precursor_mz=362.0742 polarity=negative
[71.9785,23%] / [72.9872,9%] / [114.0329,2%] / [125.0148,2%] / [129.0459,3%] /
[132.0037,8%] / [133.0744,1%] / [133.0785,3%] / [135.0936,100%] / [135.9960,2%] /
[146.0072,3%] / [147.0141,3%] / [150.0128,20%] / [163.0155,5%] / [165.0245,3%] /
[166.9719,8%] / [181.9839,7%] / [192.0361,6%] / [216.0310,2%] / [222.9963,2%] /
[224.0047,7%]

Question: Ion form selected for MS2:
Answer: [M-H]-
Question: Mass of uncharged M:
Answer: 363.0808
Question: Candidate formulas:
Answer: C13H21Cl2F2NO4 (-0.3 ppm), C17H18ClN3O2S (+1.8 ppm), C13H24Cl2FNO3S (-6.4 ppm), C12H12F3N5O5 (+6.7 ppm); 114 CHNOPSFCl formulas within 10 ppm
Question: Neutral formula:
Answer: C17H18ClN3O2S
Question: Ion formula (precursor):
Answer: C17H17ClN3O2S-
Question: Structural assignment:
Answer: O=C(O)C12CCCC1CN(c1nnc(Cc3ccc(Cl)cc3)s1)C2
Question: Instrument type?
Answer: Bruker timsTOF Pro 2
Question: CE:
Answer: 60 eV
Question: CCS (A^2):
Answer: 196.6
